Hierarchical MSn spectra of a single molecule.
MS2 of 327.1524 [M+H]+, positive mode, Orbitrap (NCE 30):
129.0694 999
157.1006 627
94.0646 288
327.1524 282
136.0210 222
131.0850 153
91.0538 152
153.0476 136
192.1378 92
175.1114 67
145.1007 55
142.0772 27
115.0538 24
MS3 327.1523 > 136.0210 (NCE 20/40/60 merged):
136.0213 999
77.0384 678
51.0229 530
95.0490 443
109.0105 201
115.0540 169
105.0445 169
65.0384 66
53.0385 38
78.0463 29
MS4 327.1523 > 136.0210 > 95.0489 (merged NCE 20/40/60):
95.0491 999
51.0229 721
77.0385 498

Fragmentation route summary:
C19H23N2OS+ -(C12H17NO)-> C7H6NS+
1. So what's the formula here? C19H22N2OS
2. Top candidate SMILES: S=C(NCC1(c2ccccc2)CCOCC1)Nc1ccccc1
3. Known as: 1-phenyl-3-[(4-phenyloxan-4-yl)methyl]thiourea
